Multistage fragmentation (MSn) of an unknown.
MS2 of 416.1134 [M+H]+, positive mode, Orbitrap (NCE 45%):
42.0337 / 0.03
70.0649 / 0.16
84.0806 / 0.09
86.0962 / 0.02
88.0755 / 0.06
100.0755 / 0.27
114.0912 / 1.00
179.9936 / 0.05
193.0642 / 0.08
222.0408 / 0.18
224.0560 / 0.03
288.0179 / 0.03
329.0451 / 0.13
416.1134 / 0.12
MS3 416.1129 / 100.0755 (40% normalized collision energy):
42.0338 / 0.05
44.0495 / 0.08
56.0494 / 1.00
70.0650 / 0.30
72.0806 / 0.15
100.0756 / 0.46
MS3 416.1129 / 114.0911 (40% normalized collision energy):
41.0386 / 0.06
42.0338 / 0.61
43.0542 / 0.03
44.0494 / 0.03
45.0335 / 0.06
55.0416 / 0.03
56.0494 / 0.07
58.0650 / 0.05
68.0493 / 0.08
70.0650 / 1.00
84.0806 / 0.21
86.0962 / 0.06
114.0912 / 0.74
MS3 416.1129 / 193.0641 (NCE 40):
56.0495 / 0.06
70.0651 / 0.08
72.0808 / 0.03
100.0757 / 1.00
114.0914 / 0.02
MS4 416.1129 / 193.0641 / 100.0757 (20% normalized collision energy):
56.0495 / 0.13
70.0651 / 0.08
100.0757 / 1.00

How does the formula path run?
C17H26N3O3S3+, minus C12H16N2O2S3 gives C5H10NO+
C17H26N3O3S3+, minus C11H14N2O2S3 gives C6H12NO+
C17H26N3O3S3+, minus C11H13NS2 gives C6H13N2O3S+, minus CH3NO2S gives C5H10NO+
Formula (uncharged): C17H25N3O3S3. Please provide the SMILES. S(=O)(=O)(NCCN1CCOCC1)c1cc(-c2nc(CC(C)C)cs2)cs1. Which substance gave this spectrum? 4-[4-(2-METHYLPROPYL)-1,3-THIAZOL-2-YL]-N-[2-(MORPHOLIN-4-YL)ETHYL]THIOPHENE-2-SULFONAMIDE.
